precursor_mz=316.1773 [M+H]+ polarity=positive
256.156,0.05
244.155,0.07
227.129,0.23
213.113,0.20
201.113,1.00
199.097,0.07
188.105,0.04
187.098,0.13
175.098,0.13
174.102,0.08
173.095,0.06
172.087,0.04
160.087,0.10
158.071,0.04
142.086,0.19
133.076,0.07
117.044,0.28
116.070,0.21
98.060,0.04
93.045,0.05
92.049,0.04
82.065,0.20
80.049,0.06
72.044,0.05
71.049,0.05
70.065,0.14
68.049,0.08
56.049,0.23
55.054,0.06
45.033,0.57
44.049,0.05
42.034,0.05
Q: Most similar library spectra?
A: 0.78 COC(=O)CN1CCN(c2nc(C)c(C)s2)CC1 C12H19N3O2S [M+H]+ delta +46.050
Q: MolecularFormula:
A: C16H21N5O2
Q: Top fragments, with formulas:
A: 227.129 C13H15N4+; 213.113 C12H13N4+; 201.113 C11H13N4+; 117.044 C7H5N2+; 116.070 C5H10NO2+; 82.065 C5H8N+; 56.049 C3H6N+; 45.033 C2H5O+
Q: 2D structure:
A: n1(-c2cc(N3CCN(C(=O)COC)CC3)nc(C)n2)cccc1
Q: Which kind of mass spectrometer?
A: Orbitrap ID-X
Q: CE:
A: 60% (normalized)
